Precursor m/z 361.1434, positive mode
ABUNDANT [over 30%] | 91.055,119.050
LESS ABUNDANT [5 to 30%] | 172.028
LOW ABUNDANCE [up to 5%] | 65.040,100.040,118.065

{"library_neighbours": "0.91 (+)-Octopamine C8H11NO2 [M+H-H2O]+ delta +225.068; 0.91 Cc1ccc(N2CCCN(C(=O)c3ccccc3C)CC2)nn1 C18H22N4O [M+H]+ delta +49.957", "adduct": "[M+H]+", "formula": "C18H21ClN4O2", "precursor_ion": "C18H22ClN4O2+", "smiles": "Cc1ccccc1C(=O)NC1CCN(c2cnn(C)c(=O)c2Cl)CC1", "instrument": "Bruker timsTOF Pro 2", "collision_energy": "60 eV", "ccs": "185.7"}
